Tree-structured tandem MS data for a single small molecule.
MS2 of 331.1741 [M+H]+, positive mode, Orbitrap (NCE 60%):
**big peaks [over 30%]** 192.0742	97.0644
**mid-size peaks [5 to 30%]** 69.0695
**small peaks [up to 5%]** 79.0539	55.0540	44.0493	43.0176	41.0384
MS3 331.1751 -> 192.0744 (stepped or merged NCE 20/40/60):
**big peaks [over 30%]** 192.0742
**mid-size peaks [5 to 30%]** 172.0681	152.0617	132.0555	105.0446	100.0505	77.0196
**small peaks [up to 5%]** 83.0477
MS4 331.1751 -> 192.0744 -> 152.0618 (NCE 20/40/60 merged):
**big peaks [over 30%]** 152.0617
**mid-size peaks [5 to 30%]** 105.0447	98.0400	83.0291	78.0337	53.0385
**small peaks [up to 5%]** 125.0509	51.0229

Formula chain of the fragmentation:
C15H22F3N4O+ -(C8H13NO)-> C7H9F3N3+ -(F2H2)-> C7H7FN3+
Q: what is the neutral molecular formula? C15H21F3N4O. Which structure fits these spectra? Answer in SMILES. c1(CN(C)C(=O)C2CC2(C)C)nnc2n1CC(C(F)(F)F)CC2.
